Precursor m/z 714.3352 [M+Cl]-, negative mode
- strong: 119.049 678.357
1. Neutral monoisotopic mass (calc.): 679.3653
2. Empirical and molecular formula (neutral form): C30H49N9O9
3. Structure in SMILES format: CC(C)C(NC(=O)C(CC(=O)O)NC(=O)C(CCCCN)NC(=O)C(N)CCCN=C(N)N)C(=O)NC(Cc1ccc(O)cc1)C(=O)O
4. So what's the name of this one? Thymopentin
5. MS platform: Orbitrap ID-X
6. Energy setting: merged NCE 15/20/60
